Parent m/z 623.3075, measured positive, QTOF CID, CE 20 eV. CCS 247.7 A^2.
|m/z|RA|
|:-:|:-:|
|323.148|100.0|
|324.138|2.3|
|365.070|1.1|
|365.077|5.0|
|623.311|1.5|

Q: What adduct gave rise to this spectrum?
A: [2M+Na]+
Q: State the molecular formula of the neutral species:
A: C16H20N4O2
Q: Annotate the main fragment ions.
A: 323.148 C16H20N4NaO2+
